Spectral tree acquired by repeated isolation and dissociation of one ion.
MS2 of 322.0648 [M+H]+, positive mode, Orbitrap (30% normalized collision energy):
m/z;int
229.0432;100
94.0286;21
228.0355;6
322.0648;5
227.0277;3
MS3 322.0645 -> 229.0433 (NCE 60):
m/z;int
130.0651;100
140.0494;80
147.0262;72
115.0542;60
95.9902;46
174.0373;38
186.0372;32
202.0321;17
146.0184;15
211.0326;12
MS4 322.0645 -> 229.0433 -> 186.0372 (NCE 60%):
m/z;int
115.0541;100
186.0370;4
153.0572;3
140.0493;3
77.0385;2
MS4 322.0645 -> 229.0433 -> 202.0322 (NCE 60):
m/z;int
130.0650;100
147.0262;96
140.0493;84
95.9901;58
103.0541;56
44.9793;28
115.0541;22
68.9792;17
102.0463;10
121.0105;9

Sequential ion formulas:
C17H12N3O2S+ -(C5H3NO)-> C12H9N2OS+ -(CHNO)-> C11H8NS+
C17H12N3O2S+ -(C5H3NO)-> C12H9N2OS+ -(CHN)-> C11H8NOS+
Formula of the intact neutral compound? C17H11N3O2S. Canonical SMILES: O=c1c2cc(-c3ccccc3)sc2ncn1N=Cc1ccco1.
